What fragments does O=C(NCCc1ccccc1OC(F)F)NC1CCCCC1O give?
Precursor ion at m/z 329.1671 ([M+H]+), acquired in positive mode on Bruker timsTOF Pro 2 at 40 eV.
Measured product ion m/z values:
strong (>30%): 81.071 98.097
medium (5-30%): 79.055 116.108 121.066 148.077
weak (<5%): 77.039 103.055 120.082 131.051 171.063
CCS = 170.6
